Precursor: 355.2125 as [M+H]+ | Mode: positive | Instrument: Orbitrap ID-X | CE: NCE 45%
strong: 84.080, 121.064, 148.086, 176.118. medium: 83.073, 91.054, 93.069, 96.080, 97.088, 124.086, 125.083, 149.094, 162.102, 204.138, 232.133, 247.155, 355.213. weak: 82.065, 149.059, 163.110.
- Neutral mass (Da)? 354.2056
- What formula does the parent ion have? C20H27N4O2+
- Major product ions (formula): 176.118 C10H14N3+, 162.102 C9H12N3+, 148.086 C8H10N3+, 121.064 C8H9O+, 84.080 C5H10N+
- Interpret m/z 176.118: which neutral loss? C10H13NO2
- Class-specific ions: 84.080 = tetrahydropyridinium (piperidine type)
- Which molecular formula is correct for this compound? C20H26N4O2
- In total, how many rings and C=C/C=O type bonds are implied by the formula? 10
- Output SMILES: Cc1cnc(N(C)C2CCCN(C(=O)COc3ccccc3C)C2)nc1
- Proposed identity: 1-{3-[methyl(5-methylpyrimidin-2-yl)amino]piperidin-1-yl}-2-(2-methylphenoxy)ethan-1-one
